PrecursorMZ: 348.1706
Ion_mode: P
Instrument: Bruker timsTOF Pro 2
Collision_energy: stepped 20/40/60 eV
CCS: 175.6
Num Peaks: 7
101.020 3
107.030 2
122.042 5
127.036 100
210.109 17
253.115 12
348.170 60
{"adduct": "[M+H]+", "precursor_ion": "C16H22F4N3O+", "fragments": "253.115 C13H15F2N2O+, 210.109 C12H14F2N+, 122.042 C4H6F2NO+", "formula": "C16H21F4N3O", "rdbe": "6", "groups": "tertiary amine, urea, benzene ring, piperidine, aryl fluoride", "smiles": "CN(CC(F)F)C(=O)NC1CCN(Cc2ccc(F)c(F)c2)CC1"}
